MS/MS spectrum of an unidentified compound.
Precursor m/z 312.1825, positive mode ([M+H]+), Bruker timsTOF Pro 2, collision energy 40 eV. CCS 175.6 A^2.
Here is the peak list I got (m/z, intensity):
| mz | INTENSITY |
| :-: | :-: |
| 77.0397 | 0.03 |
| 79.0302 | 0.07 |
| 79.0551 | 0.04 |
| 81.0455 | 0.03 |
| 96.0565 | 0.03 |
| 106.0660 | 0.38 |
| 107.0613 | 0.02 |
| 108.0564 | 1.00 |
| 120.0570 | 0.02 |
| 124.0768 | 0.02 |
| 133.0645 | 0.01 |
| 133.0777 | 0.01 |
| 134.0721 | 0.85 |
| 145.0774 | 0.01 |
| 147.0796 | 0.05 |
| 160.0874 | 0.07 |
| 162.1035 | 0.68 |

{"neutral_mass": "311.1746", "precursor_ion": "C17H22N5O+", "fragments": "162.1035 C9H12N3+, 134.0721 C7H8N3+, 108.0564 C5H6N3+, 106.0660 C7H8N+, 79.0302 C4H3N2+", "formula": "C17H21N5O", "rdbe": "10", "groups": "amide, aniline nitrogen, pyridine, piperidine, pyrimidine", "smiles": "Cc1cnc(C(=O)NC2CCN(c3ncccn3)CC2)c(C)c1"}
